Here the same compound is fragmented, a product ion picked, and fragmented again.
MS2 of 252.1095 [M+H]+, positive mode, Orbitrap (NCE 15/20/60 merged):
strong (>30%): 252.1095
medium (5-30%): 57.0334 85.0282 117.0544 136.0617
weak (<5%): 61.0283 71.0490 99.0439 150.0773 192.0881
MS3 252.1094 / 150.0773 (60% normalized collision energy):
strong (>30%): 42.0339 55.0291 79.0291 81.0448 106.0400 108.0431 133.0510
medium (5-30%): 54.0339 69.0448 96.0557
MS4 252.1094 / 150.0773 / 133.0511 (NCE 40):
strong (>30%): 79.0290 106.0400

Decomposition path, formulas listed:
C10H14N5O3+, minus C4H6O3 gives C6H8N5+, minus H3N gives C6H5N4+
1. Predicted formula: C10H13N5O3
2. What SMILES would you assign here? COC(=O)C(O)CCn1cnc2c(N)ncnc21
